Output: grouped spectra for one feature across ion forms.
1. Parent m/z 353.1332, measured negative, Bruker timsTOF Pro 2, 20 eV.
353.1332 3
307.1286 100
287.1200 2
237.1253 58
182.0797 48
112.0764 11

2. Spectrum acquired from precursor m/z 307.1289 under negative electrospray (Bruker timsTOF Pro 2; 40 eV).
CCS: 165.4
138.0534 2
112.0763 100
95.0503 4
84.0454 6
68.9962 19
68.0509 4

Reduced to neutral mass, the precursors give 308.1350 from 353.1332 as [M+HCOO]-, 308.1362 from 307.1289 as [M-H]-.
formula	C13H19F3N2O3
fragments	from the [M+HCOO]- precursor, 307.1286 C13H18F3N2O3-, 182.0797 C7H11F3NO-, 112.0764 C6H10NO-
name	4-hydroxy-N-[(1R,5S,6R)-3-oxabicyclo[3.1.0]hexan-6-yl]-4-(trifluoromethyl)azepane-1-carboxamide
smiles	O=C(NC1C2COCC21)N1CCCC(O)(C(F)(F)F)CC1
